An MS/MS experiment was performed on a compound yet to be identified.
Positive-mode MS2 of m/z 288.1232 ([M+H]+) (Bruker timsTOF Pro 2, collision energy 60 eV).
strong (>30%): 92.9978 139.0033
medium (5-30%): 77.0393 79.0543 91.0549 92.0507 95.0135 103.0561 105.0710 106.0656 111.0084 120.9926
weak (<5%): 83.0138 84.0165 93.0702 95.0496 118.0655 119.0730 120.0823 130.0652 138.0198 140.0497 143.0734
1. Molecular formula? C16H17NO4
2. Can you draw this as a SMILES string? CCc1ccc(CC)c(NC(=O)c2cc(C(=O)O)co2)c1
